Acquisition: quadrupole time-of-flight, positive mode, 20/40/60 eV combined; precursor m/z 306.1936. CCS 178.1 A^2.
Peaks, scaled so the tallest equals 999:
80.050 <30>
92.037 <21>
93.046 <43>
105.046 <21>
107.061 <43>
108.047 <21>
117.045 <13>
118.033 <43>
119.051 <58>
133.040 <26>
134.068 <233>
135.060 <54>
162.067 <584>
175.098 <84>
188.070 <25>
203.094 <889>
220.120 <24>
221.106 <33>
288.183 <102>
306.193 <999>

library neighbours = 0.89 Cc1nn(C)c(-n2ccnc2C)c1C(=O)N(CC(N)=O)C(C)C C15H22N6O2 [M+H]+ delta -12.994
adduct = [M+H]+
formula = C15H23N5O2
fragments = 288.183 C15H22N5O+, 203.094 C10H11N4O+, 162.067 C8H8N3O+
neutral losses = H2O (water) to 288.183
groups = amide; alcohol; imidazole; pyrazole
smiles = c1cn(-c2c(C(=O)NCC(O)C(C)C)c(C)nn2C)c(C)n1
